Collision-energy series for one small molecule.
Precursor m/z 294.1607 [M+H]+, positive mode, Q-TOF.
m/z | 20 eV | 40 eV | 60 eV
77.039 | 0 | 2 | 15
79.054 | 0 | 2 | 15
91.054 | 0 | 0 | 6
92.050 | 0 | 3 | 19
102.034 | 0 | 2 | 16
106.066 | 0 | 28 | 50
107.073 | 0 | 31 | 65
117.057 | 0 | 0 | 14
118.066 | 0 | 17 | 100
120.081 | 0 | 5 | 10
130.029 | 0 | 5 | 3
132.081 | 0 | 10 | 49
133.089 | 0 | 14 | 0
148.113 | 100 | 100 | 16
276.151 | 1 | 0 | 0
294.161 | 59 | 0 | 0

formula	C18H19N3O
smiles	Cc1cccnc1C(NC(=O)c1cccc(C#N)c1)C(C)C
